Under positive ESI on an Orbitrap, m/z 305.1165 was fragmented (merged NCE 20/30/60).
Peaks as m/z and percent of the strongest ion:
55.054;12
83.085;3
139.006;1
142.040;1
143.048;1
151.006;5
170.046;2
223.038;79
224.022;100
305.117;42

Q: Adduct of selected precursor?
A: [M+H]+
Q: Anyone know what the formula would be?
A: C15H17ClN4O
Q: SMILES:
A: O=C(NC1CCCCC1)c1ncn(-c2ccc(Cl)cc2)n1
